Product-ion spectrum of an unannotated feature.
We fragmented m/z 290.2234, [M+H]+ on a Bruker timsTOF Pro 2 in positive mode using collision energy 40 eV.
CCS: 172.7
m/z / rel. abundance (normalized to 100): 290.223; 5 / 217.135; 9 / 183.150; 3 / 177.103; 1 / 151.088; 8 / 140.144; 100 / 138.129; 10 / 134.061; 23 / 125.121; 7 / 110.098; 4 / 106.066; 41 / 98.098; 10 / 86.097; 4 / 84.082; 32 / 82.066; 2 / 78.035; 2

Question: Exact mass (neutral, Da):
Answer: 289.2154
Question: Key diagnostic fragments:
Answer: 84.082 = tetrahydropyridinium (piperidine type)
Question: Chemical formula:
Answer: C17H27N3O
Question: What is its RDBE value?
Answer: 6
Question: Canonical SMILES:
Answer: N1(CC(C)C)CCC(NC(=O)C(C)c2cccnc2)CC1
